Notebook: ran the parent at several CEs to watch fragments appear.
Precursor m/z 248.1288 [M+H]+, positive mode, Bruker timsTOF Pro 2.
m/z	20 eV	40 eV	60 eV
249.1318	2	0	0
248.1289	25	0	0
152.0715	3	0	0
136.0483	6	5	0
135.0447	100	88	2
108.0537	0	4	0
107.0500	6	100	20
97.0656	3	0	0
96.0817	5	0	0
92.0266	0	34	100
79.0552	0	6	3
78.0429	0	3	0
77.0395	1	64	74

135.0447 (C8H7O2+) rules the low-energy spectrum, and 92.0266 (C6H4O+) rules the high-energy one.
1. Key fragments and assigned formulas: 135.0447 C8H7O2+; 107.0500 C7H7O+; 92.0266 C6H4O+; 77.0395 C6H5+
2. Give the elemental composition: C14H17NO3
3. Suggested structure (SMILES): C=CC1OCCC1NC(=O)c1cccc(OC)c1
